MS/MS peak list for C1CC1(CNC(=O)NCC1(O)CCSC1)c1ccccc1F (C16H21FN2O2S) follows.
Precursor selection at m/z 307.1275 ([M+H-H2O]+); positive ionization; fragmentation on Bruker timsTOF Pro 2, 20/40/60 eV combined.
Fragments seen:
abundant, over 30%	99.026 [C5H7S+], 307.127 [C16H20FN2OS+]
less abundant, 5 to 30%	65.039 [C5H5+], 109.045 [C7H6F+], 116.052 [C5H10NS+], 149.077 [C10H10F+], 166.103 [C10H13FN+]
